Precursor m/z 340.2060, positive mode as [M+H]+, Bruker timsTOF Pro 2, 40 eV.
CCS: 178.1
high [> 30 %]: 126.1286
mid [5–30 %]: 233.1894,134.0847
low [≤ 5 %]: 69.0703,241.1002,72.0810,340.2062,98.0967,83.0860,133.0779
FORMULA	C17H29N3O2S
SMILES	O=S(=O)(CCC)Nc1cccc(NC2CCN(CC)C(C)C2)c1
